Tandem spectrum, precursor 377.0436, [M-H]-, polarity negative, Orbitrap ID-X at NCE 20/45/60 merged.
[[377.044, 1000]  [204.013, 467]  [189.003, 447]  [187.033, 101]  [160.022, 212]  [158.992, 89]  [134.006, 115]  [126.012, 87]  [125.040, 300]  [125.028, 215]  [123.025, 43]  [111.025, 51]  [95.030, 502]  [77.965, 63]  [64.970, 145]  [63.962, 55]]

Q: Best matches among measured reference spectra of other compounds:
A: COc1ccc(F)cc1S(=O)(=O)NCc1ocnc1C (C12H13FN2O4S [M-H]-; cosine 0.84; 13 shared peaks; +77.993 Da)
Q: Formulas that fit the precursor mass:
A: C17H15FN2O3S2 (+0.2 ppm), C13H12F2N2O9 (-0.6 ppm), C10H19ClN2O9S (+2.4 ppm); 102 CHNOPSFCl formulas within 5 ppm
Q: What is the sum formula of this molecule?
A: C17H15FN2O3S2
Q: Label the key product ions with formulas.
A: 189.003 C7H6FO3S-, 187.033 C10H7N2S-, 158.992 C6H4FO2S-, 95.030 C6H4F-, 77.965 NO2S-, 64.970 HO2S-, 63.962 O2S-
Q: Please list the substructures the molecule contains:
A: methoxy, sulfonamide, benzene ring, pyridine, thiophene, aryl fluoride
Q: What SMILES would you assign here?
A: COc1ccc(F)cc1S(=O)(=O)NCc1cccnc1-c1ccsc1
